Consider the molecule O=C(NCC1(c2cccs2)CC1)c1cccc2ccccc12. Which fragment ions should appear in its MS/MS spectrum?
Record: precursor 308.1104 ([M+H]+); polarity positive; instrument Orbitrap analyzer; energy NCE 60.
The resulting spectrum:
+++, 30-100%: 109.0102; 145.0643; 155.0485. ++, 5-30%: 97.0102; 103.0538; 127.0539; 129.0694. +, 0-5%: 58.9947; 117.0695; 137.0413.
